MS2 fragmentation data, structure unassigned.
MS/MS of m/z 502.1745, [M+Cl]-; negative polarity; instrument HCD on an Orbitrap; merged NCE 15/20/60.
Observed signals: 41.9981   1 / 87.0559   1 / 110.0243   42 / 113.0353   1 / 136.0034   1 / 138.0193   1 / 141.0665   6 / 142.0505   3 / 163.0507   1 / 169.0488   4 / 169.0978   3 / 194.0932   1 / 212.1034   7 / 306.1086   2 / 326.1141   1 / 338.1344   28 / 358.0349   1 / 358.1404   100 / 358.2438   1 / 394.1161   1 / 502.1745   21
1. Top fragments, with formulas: 358.1404 C18H20N3O5-; 338.1344 C15H20N3O6-; 212.1034 C9H14N3O3-; 169.0978 C8H13N2O2-; 142.0505 C6H8NO3-; 141.0665 C6H9N2O2-; 110.0243 C5H4NO2-
2. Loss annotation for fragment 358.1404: C4H10ClFO2
3. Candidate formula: C22H30FN3O7
4. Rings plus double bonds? 9
5. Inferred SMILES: COC(=O)CC(NC(=O)C(C)NC(=O)C(NC(=O)OCc1ccccc1)C(C)C)C(=O)CF
